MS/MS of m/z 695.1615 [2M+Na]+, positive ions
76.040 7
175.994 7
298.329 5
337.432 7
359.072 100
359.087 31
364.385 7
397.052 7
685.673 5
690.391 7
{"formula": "C14H16ClF3N2O2", "name": "N-[1-(4-chlorophenyl)-2,2,2-trifluoroethyl]-2-(hydroxymethyl)pyrrolidine-1-carboxamide", "smiles": "O=C(NC(c1ccc(Cl)cc1)C(F)(F)F)N1CCCC1CO", "instrument": "Bruker timsTOF Pro 2", "collision_energy": "60 eV", "ccs": "239.2"}
